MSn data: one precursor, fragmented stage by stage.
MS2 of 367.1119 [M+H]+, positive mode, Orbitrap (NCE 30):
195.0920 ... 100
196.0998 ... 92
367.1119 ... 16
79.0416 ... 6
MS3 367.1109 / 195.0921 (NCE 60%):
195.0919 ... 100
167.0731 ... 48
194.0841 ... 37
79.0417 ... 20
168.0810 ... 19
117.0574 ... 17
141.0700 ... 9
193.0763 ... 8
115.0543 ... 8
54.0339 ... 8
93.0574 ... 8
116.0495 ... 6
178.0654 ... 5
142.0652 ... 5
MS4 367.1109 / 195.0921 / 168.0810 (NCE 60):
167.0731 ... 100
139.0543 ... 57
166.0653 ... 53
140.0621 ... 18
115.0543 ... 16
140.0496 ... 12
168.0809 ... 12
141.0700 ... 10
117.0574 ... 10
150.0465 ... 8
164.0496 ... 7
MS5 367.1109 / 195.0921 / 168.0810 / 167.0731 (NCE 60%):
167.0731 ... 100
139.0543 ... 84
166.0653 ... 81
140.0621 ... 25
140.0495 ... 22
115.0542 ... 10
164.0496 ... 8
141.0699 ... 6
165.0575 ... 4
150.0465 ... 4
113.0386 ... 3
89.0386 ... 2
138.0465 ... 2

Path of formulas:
C20H19N2O3S+, minus C7H8O3S gives C13H11N2+, minus CHN gives C12H10N+, minus H gives C12H9N+
- Chemical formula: C20H18N2O3S
- Canonical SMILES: COc1ccc(S(=O)(=O)Nc2ccccc2C=Cc2ccncc2)cc1
